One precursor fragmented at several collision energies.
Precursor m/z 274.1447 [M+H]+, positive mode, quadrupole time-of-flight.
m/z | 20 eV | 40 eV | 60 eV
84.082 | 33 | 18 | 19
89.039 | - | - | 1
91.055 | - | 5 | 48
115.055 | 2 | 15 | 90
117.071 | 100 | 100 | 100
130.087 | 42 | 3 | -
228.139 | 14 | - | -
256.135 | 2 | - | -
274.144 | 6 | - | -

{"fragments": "228.139 C15H18NO+; 130.087 C6H12NO2+; 117.071 C9H9+; 115.055 C9H7+; 91.055 C7H7+; 84.082 C5H10N+", "formula": "C16H19NO3", "smiles": "O=C(NC1(C(=O)O)CCCC1)C1CCc2ccccc21"}
